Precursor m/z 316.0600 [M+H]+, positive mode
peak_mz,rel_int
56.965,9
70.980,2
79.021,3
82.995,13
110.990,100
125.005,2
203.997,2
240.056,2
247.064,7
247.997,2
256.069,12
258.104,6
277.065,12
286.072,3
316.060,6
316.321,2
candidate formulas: C7H9F4N7OS (+0.6 ppm), C11H19ClFNO2S2 (-0.8 ppm), C12H9N7O2S (-3.6 ppm), C9H11Cl2N9 (+4.1 ppm), C14H12F3NO2S (-4.3 ppm); 34 CHNOPSFCl formulas within 5 ppm
formula: C14H12F3NO2S
fragments: 110.990 C5H3OS+; 82.995 C4H3S+
groups: amide; benzene ring; thiophene; trifluoromethyl
smiles: c1ccc(C(=O)Nc2cc(C(F)(F)F)ccc2OCC)s1
name: N-[2-ethoxy-5-(trifluoromethyl)phenyl]thiophene-2-carboxamide
instrument: Orbitrap ID-X, MSn scans merged into one pseudo-MS2
collision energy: stepped or merged NCE 15/20/40/60
